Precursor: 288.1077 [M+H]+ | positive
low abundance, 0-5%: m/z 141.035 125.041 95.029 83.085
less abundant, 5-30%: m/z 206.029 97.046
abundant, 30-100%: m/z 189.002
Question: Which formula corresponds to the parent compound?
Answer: C13H18FNO3S
Question: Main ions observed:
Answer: 206.029 C7H9FNO3S+; 189.002 C7H6FO3S+; 97.046 C6H6F+
Question: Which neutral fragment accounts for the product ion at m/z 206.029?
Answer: C6H10
Question: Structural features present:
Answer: methoxy, sulfonamide, benzene ring, aryl fluoride
Question: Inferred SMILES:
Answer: c1(S(=O)(=O)NC2CCCCC2)cc(F)ccc1OC
Question: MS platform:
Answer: Bruker timsTOF Pro 2
Question: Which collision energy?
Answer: 20 eV
Question: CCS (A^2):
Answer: 229.2
